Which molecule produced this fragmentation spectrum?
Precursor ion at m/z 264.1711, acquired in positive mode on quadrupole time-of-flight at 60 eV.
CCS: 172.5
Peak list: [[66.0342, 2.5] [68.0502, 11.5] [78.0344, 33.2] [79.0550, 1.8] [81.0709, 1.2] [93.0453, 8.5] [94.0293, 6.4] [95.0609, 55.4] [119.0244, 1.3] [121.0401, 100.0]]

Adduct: [M+H]+
Formula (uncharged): C14H21N3O2
Assigned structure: CCOC1CC(NC(=O)Nc2cccnc2)C1(C)C
